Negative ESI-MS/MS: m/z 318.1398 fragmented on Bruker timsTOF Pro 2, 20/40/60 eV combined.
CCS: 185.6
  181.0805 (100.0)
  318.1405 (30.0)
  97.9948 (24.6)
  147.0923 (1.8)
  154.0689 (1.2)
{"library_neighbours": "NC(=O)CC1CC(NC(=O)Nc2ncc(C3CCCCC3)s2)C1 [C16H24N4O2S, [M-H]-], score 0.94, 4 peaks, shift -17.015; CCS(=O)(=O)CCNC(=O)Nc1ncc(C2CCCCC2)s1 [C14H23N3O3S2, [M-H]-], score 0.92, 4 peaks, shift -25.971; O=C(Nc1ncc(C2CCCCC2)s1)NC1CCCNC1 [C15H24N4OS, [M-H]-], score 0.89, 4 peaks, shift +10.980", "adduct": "[M-H]-", "neutral_mass": "319.1467", "formula": "C15H21N5OS", "fragments": "181.0805 C9H13N2S-, 97.9948 C3H2N2S-", "rdbe": "8", "groups": "urea, pyrazole, thiazole", "smiles": "n1cc(C2CCCCC2)sc1NC(=O)NCc1ccnn1C"}
